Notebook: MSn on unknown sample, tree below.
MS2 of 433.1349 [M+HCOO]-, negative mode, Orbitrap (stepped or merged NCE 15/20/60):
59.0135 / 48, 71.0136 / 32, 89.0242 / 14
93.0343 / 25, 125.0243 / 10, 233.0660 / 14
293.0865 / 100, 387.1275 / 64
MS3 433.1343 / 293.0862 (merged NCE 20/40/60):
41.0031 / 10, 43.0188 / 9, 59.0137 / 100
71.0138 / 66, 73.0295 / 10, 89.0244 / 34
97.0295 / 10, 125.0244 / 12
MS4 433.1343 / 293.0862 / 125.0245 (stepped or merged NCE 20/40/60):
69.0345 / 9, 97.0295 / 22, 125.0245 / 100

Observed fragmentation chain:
C18H25O12-, minus C7H8O3 gives C11H17O9-, minus C5H12O6 gives C6H5O3-
Composition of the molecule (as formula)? C17H24O10
State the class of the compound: Carbohydrates and carbohydrate conjugates
Molecular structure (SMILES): OCC1(O)COC(OCC2OC(Oc3ccccc3)C(O)C(O)C2O)C1O
